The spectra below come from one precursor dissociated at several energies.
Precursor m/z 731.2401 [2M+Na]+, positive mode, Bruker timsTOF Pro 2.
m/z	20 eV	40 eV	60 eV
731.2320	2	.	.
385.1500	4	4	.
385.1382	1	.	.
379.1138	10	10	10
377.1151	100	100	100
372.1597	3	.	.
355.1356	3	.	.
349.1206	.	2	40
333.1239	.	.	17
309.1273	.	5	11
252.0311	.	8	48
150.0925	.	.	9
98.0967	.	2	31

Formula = C16H22N2O5S
Smiles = CCC1(C(=O)O)CCCN1S(=O)(=O)c1ccc(C)c(NC(C)=O)c1
